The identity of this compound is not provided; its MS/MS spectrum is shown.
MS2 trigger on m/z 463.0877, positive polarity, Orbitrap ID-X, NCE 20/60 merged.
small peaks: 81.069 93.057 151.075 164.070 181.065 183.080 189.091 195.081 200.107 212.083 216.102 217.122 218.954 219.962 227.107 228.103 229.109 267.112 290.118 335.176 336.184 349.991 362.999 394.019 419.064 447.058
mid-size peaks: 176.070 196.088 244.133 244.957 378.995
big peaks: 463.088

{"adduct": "[M+H]+", "formula": "C21H23IN2O2", "smiles": "COc1cc2c(cc1OC)C(Nc1ccc(I)cc1)=NC1(CCCC1)C2", "name": "N-(6,7-dimethoxy-3,4-dihydrospiro[isoquinoline-3,1'-cyclopentane]-1(2H)-ylidene)-4-iodoaniline"}
